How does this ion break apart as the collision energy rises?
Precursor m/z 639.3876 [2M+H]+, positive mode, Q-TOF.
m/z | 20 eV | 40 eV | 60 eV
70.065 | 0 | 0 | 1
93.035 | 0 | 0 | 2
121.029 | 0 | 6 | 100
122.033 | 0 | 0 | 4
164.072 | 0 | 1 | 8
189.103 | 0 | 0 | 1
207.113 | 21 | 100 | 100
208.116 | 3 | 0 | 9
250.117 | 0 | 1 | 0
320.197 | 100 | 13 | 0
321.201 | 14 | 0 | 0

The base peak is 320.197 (C17H26N3O3+) when the collision energy is low and 207.113 (C11H15N2O2+) when it is high.
fragments: 320.197 C17H26N3O3+; 207.113 C11H15N2O2+; 121.029 C7H5O2+
formula: C17H25N3O3
smiles: N1(C(=O)NC(C)C(C)C)CCN(C(=O)c2cccc(O)c2)CC1
name: 4-(3-hydroxybenzoyl)-N-(3-methylbutan-2-yl)piperazine-1-carboxamide
